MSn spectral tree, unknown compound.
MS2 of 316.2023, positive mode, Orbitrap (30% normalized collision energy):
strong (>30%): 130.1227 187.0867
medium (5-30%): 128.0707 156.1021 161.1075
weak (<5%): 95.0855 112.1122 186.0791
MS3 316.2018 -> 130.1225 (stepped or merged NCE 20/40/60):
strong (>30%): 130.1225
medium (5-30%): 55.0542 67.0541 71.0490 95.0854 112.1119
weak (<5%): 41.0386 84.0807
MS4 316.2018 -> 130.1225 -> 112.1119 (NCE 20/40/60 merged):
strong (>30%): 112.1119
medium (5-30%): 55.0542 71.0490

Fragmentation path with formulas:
C18H26N3O2+ -(C11H10N2O)-> C7H16NO+ -(H2O)-> C7H14N+
Adduct: [M+H]+
Formula: C18H25N3O2
Smiles: CCn1cc(NC(=O)N2CCCCC2CCO)c2ccccc21
